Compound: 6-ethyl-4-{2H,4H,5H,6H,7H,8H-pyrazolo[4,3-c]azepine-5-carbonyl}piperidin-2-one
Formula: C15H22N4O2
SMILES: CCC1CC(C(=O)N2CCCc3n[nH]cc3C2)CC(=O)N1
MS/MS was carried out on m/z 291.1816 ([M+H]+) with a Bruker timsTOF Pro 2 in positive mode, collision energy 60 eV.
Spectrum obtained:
peak 77.0388 I=9 = C6H5+;
peak 80.0499 I=8 = C5H6N+;
peak 81.0455 I=26 = C4H5N2+;
peak 81.0701 I=7 = C6H9+;
peak 82.0652 I=10 = C5H8N+;
peak 92.0496 I=7 = C6H6N+;
peak 93.0576 I=17 = C6H7N+;
peak 94.0657 I=58 = C6H8N+;
peak 95.0617 I=40 = C5H7N2+;
peak 105.0452 I=6 = C6H5N2+;
peak 106.0529 I=11 = C6H6N2+;
peak 108.0808 I=16 = C7H10N+;
peak 109.0765 I=43 = C6H9N2+;
peak 110.0606 I=11 = C6H8NO+;
peak 121.0769 I=100 = C7H9N2+;
peak 126.0918 I=8 = C7H12NO+
CCS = 167.9
